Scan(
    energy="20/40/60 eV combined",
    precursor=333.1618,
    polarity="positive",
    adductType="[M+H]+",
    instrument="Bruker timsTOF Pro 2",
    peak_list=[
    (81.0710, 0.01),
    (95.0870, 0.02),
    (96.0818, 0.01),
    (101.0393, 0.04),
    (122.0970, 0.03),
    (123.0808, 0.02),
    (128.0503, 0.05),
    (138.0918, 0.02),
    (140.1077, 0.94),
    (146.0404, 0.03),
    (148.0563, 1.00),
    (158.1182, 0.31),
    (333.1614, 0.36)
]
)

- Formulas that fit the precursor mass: C18H21FN2O3 (+2.7 ppm), C21H20N2O2 (+6.2 ppm), C16H21ClN6 (+8.7 ppm), C8H25FN8OS2 (-9.5 ppm), C11H26FN2O6P (+9.9 ppm); 53 CHNOPSFCl formulas within 10 ppm
- Formula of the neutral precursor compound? C18H21FN2O3
- rdbe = 9
- Identity: 3-{1-[2-(6-fluoro-1H-indol-3-yl)acetyl]piperidin-2-yl}propanoic acid
- What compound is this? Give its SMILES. O=C(O)CCC1CCCCN1C(=O)Cc1c[nH]c2cc(F)ccc12
